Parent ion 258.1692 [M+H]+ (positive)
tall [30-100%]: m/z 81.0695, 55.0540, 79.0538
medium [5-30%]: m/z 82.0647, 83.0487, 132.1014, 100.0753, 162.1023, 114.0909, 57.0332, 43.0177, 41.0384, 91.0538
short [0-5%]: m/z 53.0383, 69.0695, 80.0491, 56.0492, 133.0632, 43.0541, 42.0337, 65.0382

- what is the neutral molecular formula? C13H23NO4
- Report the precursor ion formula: C13H24NO4+
- Assigned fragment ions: 132.1014 C6H14NO2+, 114.0909 C6H12NO+, 100.0753 C5H10NO+, 83.0487 C5H7O+, 82.0647 C5H8N+, 81.0695 C6H9+, 79.0538 C6H7+, 55.0540 C4H7+
- Which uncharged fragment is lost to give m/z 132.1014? C7H10O2
- Equivalents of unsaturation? 3
- Proposed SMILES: COC1CC(CO)N(C(=O)C2CCCOCC2)C1
- Instrument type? Orbitrap ID-X
- Which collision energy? 60% (normalized)
